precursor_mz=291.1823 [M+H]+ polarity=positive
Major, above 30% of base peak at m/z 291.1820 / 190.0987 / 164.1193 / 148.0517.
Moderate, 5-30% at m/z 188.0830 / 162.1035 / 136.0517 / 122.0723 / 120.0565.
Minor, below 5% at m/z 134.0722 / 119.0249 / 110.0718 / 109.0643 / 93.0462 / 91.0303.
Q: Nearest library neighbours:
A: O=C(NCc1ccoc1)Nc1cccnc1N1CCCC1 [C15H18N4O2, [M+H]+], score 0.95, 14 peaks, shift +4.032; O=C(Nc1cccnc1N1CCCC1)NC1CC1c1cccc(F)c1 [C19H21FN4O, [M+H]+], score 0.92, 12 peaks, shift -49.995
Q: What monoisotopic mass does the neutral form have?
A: 290.1743
Q: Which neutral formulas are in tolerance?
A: C8H22N10S (+0.2 ppm), C15H22N4O2 (+2.6 ppm), C10H23ClN8 (+5.5 ppm), C14H26O6 (+7.2 ppm); 12 CHNOPSFCl formulas within 10 ppm
Q: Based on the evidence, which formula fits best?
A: C15H22N4O2
Q: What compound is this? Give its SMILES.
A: O=C(NCC1CCCO1)Nc1cccnc1N1CCCC1
Q: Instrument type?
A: Bruker timsTOF Pro 2
Q: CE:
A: 20/40/60 eV combined
Q: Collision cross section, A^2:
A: 169.7
